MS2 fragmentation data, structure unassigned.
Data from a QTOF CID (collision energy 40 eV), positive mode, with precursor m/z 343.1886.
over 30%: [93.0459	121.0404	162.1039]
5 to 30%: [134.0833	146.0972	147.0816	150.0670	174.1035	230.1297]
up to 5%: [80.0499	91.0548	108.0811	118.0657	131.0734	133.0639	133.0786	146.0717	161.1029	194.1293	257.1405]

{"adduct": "[M+H]+", "formula": "C17H22N6O2", "smiles": "COCc1n[nH]c(C2CN(C(=O)c3cnc(C)cn3)CC2C2CC2)n1"}
